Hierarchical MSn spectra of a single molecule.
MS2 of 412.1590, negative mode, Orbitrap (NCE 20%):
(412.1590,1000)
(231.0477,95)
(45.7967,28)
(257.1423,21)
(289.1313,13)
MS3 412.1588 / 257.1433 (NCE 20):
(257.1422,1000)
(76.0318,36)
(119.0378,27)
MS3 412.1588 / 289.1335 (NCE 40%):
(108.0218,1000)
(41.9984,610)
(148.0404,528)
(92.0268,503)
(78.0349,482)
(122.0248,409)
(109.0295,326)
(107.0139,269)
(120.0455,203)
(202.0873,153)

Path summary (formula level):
C23H26NO4S-, minus C7H7O2S gives C16H19NO2-
{"adduct": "[M-H]-", "formula": "C23H27NO4S", "smiles": "CC1(CNC(=O)c2cccc(S(=O)(=O)Cc3ccccc3)c2)CCOC1C1CC1"}
